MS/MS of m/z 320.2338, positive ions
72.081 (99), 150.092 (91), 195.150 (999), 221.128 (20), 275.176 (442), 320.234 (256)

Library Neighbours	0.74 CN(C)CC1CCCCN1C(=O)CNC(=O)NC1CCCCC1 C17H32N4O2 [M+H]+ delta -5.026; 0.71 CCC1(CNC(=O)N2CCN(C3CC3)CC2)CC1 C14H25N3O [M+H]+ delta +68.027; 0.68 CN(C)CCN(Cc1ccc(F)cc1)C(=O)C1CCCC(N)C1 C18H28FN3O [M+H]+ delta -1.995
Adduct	[M+H]+
Candidate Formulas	C11H29N9S (-0.4 ppm), C18H29N3O2 (+1.7 ppm), C15H30FN3O3 (-1.9 ppm); 10 CHNOPSFCl formulas within 10 ppm
Formula	C18H29N3O2
Precursor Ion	C18H30N3O2+
Fragments	275.176 C16H23N2O2+, 195.150 C11H19N2O+, 72.081 C4H10N+
Neutral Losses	C2H7N (dimethylamine or ethylamine) to 275.176
Smiles	CN(C)CCN(Cc1cccc(O)c1)C(=O)NCC1CCCC1
Instrument	Bruker timsTOF Pro 2
Collision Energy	20 eV
Ccs	182.8
